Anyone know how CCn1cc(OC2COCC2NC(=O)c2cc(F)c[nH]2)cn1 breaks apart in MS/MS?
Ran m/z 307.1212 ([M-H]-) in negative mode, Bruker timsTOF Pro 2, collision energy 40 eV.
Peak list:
pk 82.0176 8.1, pk 84.0262 100.0, pk 96.0256 2.1, pk 109.0208 9.7, pk 111.0122 17.7, pk 111.0562 24.8, pk 122.0273 2.7, pk 122.0413 3.0, pk 123.0360 3.6, pk 124.0562 3.2, pk 139.0310 5.4, pk 145.0402 2.7, pk 151.0313 9.0, pk 165.0469 41.3, pk 166.0180 37.9, pk 167.0626 25.9, pk 177.0468 8.7, pk 195.0582 16.6
